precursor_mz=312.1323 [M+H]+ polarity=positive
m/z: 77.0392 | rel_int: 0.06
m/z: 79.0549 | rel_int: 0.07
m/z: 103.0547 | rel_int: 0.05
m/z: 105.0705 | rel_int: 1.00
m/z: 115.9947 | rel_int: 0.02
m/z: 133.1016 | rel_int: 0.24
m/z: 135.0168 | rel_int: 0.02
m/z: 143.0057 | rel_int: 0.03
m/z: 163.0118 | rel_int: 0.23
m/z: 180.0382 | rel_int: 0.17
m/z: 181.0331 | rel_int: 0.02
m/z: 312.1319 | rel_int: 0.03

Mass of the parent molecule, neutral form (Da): 311.1245. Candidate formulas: C15H16F3N3O (+1.5 ppm), C14H27Cl2NS (+2.9 ppm), C9H19ClFN7O2 (-7.2 ppm), C12H25NO4S2 (+8.1 ppm); 36 CHNOPSFCl formulas within 10 ppm. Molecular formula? C15H16F3N3O. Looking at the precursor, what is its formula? C15H17F3N3O+. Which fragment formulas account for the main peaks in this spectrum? 180.0382 C5H5F3N3O+; 163.0118 C5H2F3N2O+; 133.1016 C10H13+; 103.0547 C8H7+. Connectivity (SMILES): Cc1ccccc1CC(C)NC(=O)c1nc[nH]c1C(F)(F)F. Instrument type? Bruker timsTOF Pro 2. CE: 20/40/60 eV combined. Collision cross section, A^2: 162.9.
